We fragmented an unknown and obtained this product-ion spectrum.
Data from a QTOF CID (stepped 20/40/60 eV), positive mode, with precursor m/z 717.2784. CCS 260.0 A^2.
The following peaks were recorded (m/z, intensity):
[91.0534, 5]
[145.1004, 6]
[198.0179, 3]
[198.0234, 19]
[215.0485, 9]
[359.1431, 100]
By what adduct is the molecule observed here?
[2M+H]+
So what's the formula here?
C19H22N2O3S
Propose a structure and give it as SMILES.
CS(=O)(=O)Nc1ccc(C(=O)NCC2(c3ccccc3)CCC2)cc1
Substance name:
4-methanesulfonamido-N-[(1-phenylcyclobutyl)methyl]benzamide
